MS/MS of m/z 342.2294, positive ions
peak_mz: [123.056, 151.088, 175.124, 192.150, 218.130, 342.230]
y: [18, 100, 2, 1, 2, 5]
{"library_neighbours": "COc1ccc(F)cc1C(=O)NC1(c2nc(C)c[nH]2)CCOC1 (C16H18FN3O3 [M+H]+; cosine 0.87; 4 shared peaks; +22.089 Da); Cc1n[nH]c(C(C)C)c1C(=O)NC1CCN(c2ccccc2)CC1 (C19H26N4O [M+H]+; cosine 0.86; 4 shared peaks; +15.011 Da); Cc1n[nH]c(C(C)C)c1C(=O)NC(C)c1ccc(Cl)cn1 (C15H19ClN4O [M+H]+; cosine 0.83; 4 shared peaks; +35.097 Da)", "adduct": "[M+H]+", "formula": "C19H27N5O", "groups": "amide, pyridine, piperidine, pyrazole", "smiles": "CCn1nc(C)c(C(=O)NCC2CCN(c3ccncc3)CC2)c1C", "name": "1-ethyl-3,5-dimethyl-N-{[1-(pyridin-4-yl)piperidin-4-yl]methyl}-1H-pyrazole-4-carboxamide", "instrument": "Bruker timsTOF Pro 2", "collision_energy": "40 eV", "ccs": "193.8"}
